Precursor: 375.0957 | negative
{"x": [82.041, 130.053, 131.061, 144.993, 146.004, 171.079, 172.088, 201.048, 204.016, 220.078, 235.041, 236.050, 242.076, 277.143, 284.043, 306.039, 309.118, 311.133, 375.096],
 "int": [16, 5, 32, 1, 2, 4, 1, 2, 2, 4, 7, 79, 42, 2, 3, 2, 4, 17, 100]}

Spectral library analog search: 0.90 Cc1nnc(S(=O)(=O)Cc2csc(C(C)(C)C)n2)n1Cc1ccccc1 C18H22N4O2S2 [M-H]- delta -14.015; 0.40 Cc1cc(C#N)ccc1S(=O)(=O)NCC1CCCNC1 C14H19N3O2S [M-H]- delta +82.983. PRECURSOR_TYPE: [M-H]-. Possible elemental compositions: C17H20N4O2S2 (+0.6 ppm), C13H20ClF3N2O5 (+4.5 ppm), C17H23ClFO4P (+6.2 ppm), C18H20ClF3O3 (-6.2 ppm); 144 CHNOPSFCl formulas within 10 ppm. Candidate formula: C17H20N4O2S2. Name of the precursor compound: 4-benzyl-3-methyl-5-[(2-propyl-1,3-thiazol-4-yl)methanesulfonyl]-4H-1,2,4-triazole. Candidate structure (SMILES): CCCc1nc(CS(=O)(=O)c2nnc(C)n2Cc2ccccc2)cs1. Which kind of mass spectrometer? Bruker timsTOF Pro 2. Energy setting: 20 eV. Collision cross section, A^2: 188.4.
